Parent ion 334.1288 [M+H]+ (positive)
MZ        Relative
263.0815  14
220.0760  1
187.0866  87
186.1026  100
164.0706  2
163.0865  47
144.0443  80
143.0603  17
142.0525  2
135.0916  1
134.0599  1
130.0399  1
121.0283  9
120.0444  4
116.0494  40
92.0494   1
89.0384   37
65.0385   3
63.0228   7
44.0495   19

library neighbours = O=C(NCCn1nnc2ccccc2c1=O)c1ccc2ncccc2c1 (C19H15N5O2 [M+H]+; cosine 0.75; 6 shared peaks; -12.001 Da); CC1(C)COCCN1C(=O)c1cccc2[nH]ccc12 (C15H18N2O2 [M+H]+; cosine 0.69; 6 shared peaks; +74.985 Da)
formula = C18H15N5O2
fragments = 187.0866 C11H11N2O+, 144.0443 C9H6NO+, 116.0494 C8H6N+
smiles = O=C(NCCn1nnc2ccccc2c1=O)c1c[nH]c2ccccc12
instrument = Orbitrap ID-X, MSn scans merged into one pseudo-MS2
collision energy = stepped or merged NCE 15/20/40/60
